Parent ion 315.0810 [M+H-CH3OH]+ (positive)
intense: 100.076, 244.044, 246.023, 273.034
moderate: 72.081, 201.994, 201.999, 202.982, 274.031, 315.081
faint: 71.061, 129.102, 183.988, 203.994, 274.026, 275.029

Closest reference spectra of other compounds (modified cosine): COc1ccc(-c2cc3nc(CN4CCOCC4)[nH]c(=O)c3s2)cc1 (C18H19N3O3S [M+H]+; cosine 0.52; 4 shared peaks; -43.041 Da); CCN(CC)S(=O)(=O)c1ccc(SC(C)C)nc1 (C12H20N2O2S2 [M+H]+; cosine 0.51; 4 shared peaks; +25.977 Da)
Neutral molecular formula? C14H19FN2O5S
What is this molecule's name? methyl 4-fluoro-2-[methyl({[(propan-2-yl)carbamoyl]methyl})sulfamoyl]benzoate
Structure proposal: CC(C)NC(=O)CN(C)S(=O)(=O)c1cc(F)ccc1C(=O)OC
Instrument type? Bruker timsTOF Pro 2
Which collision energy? 20 eV
CCS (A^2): 163.6
